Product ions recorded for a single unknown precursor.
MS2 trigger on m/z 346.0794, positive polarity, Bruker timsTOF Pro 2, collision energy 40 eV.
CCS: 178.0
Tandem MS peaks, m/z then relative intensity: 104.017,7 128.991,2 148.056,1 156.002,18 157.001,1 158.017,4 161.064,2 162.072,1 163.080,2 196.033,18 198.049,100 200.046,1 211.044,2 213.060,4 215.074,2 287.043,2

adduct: [M+H]+
formula: C14H17ClFN3O2S
smiles: NC(=O)CSCC(=O)NC1CCN(c2ccc(F)c(Cl)c2)C1
